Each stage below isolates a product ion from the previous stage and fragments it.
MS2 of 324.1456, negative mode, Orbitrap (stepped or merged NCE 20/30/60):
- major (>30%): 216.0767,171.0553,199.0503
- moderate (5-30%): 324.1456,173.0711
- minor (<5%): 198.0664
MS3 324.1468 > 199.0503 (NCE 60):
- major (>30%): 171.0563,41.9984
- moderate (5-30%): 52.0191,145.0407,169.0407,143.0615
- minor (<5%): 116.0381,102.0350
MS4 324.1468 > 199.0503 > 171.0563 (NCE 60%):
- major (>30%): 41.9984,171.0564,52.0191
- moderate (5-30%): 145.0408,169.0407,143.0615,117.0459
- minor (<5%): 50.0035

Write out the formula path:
C17H18N5O2- -(C6H11N3)-> C11H7N2O2- -(CO)-> C10H7N2O-
- Selected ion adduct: [M-H]-
- Elemental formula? C17H19N5O2
- Predicted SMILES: Cc1n[nH]c(C)c1CNC(=O)CCc1nc(=O)c2ccccc2[nH]1
